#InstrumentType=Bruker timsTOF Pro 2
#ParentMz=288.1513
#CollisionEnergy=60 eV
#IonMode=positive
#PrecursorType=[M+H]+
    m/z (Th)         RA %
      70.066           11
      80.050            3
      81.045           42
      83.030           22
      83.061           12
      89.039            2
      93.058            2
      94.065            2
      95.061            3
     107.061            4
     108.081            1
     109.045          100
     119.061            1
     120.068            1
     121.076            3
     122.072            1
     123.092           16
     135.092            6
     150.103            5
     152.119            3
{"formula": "C16H18FN3O", "groups": "amide, benzene ring, piperidine, pyrazole, aryl fluoride", "name": "2-(3-fluorophenyl)-1-[3-(1H-pyrazol-5-yl)piperidin-1-yl]ethan-1-one", "smiles": "O=C(Cc1cccc(F)c1)N1CCCC(c2ccn[nH]2)C1"}
